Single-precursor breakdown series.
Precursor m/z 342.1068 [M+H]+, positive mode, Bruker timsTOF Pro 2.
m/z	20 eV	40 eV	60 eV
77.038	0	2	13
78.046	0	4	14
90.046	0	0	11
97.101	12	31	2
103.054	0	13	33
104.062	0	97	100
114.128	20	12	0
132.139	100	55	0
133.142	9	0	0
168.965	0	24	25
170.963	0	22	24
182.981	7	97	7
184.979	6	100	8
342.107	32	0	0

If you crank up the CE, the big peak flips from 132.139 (C7H18NO+) to 104.062 (C8H8+).
Major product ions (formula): 182.981 C8H8Br+; 168.965 C7H6Br+; 132.139 C7H18NO+; 114.128 C7H16N+; 104.062 C8H8+; 103.054 C8H7+; 97.101 C7H13+; 90.046 C7H6+. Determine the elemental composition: C16H24BrNO2. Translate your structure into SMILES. CC(C)(C)CC(CO)NC(=O)CCc1ccccc1Br.
